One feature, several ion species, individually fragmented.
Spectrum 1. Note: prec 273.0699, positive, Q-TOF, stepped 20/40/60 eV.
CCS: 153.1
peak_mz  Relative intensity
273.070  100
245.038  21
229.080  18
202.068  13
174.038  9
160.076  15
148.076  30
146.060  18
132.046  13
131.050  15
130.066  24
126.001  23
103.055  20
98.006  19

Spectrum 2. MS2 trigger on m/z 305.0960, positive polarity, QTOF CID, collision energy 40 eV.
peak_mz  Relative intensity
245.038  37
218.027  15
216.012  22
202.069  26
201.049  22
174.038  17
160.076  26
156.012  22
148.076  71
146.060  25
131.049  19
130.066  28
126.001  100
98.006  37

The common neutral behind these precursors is 304.0888 from 273.0699 as [M+H-CH3OH]+, 304.0887 from 305.0960 as [M+H]+.
Formula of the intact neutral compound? C15H16N2O3S. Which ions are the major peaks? from the [M+H-CH3OH]+ precursor, 245.038 C12H9N2O2S+; 148.076 C9H10NO+; 130.066 C9H8N+; 126.001 C5H4NOS+; 103.055 C8H7+. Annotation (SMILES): COCc1ncsc1C(=O)N1CCCc2cccc(O)c21. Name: 1-[4-(methoxymethyl)-1,3-thiazole-5-carbonyl]-1,2,3,4-tetrahydroquinolin-8-ol.
